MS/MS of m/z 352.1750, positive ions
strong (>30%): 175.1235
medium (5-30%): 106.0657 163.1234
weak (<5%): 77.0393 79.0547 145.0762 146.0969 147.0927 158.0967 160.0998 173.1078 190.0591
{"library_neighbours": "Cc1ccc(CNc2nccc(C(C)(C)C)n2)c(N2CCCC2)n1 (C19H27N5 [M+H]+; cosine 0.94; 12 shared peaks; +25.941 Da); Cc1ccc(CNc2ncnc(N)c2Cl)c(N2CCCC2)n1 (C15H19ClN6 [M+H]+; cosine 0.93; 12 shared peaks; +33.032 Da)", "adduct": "[M+H]+", "formula": "C17H20F3N5", "fragments": "175.1235 C11H15N2+; 173.1078 C11H13N2+; 163.1234 C10H15N2+; 106.0657 C7H8N+", "smiles": "Cc1ccc(CNc2nc(C)cc(C(F)(F)F)n2)c(N2CCCC2)n1", "name": "4-methyl-N-{[6-methyl-2-(pyrrolidin-1-yl)pyridin-3-yl]methyl}-6-(trifluoromethyl)pyrimidin-2-amine", "instrument": "Bruker timsTOF Pro 2", "collision_energy": "40 eV", "ccs": "175.6"}
